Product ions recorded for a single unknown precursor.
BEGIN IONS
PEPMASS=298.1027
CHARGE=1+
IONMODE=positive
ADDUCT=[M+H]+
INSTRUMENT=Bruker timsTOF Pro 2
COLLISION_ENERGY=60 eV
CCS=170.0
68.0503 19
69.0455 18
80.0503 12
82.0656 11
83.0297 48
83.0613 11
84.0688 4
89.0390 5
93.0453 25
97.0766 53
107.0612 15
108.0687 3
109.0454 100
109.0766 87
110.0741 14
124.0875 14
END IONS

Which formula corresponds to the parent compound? C13H16FN3O2S. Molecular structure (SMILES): Cc1ccc(S(=O)(=O)NCc2c(C)n[nH]c2C)cc1F.
